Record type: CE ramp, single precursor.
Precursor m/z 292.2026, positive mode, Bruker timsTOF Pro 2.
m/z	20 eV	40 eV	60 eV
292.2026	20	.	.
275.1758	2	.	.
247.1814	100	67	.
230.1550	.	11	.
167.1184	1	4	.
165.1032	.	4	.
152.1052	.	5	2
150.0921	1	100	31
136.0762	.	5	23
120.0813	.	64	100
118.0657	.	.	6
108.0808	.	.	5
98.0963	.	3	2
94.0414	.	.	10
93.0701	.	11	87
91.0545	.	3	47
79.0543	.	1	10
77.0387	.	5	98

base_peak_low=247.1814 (C15H23N2O+); base_peak_high=120.0813 (C8H10N+)
What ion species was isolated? [M+H]+. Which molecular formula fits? C16H25N3O2. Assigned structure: COc1c(C)cnc(CNC2(C(N)=O)CCCCC2)c1C.
